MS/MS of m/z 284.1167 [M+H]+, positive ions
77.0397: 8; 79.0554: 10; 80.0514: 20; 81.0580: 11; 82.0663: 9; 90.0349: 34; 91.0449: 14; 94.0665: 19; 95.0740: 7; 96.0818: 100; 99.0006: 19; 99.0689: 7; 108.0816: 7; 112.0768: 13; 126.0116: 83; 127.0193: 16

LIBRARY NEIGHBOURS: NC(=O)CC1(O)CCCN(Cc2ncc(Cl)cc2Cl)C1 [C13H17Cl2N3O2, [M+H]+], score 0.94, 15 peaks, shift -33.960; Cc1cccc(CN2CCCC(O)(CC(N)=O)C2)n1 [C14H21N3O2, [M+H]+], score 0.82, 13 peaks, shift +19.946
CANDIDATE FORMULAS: C9H19FN3O4P (-1.1 ppm), C13H18ClN3O2 (+2.4 ppm), C9H22N3O3PS (-8.9 ppm), C10H18FNO7 (+9.5 ppm); 22 CHNOPSFCl formulas within 10 ppm
FORMULA: C13H18ClN3O2
FRAGMENTS: 126.0116 C6H5ClN+, 96.0818 C6H10N+, 94.0665 C6H8N+, 90.0349 C6H4N+, 80.0514 C5H6N+
SMILES: NC(=O)CC1(O)CCCN(Cc2ncccc2Cl)C1
INSTRUMENT: Bruker timsTOF Pro 2
COLLISION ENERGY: 60 eV
CCS: 161.3
